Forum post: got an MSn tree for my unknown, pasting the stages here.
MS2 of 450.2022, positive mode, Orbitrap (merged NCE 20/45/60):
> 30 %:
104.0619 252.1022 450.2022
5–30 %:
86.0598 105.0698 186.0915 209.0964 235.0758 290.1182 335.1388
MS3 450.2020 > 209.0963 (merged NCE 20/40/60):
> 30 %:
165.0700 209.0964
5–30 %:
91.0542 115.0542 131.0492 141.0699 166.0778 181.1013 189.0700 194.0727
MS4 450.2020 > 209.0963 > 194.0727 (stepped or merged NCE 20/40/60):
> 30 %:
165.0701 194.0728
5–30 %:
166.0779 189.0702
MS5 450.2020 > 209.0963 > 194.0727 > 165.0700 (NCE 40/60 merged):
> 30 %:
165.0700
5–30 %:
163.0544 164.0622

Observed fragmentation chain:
C25H28N3O5+ -(C10H15N3O4)-> C15H13O+ -(CH3)-> C14H10O+ -(CHO)-> C13H9+
1. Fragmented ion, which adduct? [M+H]+
2. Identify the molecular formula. C25H27N3O5
3. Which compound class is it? Isoindoles and derivatives
4. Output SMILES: O=C1CCC(N2Cc3c(OCc4ccc(CN5CCOCC5)cc4)cccc3C2=O)C(=O)N1
5. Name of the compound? Iberdomide
